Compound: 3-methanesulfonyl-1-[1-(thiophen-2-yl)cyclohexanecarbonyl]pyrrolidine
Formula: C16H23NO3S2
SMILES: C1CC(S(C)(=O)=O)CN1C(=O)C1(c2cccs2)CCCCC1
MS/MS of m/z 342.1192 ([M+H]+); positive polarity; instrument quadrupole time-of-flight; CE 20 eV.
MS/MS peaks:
mass|int
97.011|6.1
150.060|8.3
165.074|100.0
342.120|9.2
